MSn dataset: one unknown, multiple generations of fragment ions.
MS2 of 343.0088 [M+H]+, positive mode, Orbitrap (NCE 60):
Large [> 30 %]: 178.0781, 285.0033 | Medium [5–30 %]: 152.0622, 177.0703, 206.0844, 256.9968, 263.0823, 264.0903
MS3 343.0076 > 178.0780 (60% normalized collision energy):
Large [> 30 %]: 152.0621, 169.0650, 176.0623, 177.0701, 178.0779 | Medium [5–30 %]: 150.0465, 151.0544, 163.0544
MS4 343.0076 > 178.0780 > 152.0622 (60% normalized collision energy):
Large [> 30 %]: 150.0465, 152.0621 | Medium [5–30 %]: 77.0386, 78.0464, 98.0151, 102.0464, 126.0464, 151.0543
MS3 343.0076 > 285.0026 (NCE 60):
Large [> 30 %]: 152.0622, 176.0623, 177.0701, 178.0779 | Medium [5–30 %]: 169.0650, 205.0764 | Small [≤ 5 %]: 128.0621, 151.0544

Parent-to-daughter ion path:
C16H12BrN2O2+ -(C2H2O2)-> C14H10BrN2+
1. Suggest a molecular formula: C16H11BrN2O2
2. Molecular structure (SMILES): Brc1cccc(-c2cc(-c3ccc4c(c3)OCO4)[nH]n2)c1
